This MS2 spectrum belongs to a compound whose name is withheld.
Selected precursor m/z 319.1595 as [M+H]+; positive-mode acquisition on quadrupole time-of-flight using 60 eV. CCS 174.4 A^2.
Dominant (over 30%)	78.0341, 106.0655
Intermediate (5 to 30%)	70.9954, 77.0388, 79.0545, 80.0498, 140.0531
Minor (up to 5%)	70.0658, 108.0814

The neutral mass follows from [M+H]+ as 319.1595 - 1.0073 = 318.1522 Da.
Elemental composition C16H22N4OS (+2.5 ppm, RDBE 8), picked from 33 formulas within 10 ppm.
So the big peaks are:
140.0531 C7H10NS+, loss of C9H13N3O
106.0655 C7H8N+, loss of C9H15N3OS
80.0498 C5H6N+, loss of C11H17N3OS
78.0341 C5H4N+, loss of C11H19N3OS
77.0388 C6H5+, loss of C10H18N4OS
Hence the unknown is CC(C)c1nc(CNC(=O)N(C)C(C)c2cccnc2)cs1, corresponding to C16H22N4OS.
